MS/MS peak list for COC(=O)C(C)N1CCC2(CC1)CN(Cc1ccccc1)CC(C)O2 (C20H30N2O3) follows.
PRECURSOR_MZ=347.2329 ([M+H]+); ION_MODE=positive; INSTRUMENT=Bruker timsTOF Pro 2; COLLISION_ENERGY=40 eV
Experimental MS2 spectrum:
strong (>30%): 91.0547 182.1180 122.0970
medium (5-30%): 95.0734 140.1074 94.0657 256.1785 184.1335 169.1343 197.1654 88.0764 124.1125
